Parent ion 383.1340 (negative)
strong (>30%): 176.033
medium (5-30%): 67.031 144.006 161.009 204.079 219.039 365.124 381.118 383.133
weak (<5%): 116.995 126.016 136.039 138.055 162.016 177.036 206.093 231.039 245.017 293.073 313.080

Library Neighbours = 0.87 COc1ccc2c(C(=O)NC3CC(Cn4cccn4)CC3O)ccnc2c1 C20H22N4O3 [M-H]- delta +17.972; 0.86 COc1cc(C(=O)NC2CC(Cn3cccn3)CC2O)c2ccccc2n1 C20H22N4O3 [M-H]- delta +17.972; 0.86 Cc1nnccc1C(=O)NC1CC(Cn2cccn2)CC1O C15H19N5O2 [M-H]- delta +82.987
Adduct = [M-H]-
Formula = C17H19F3N4O3
Smiles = COc1ncc(C(=O)NC2CC(Cn3ccnc3)CC2O)cc1C(F)(F)F
Instrument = Bruker timsTOF Pro 2
Collision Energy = 40 eV
Ccs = 192.5
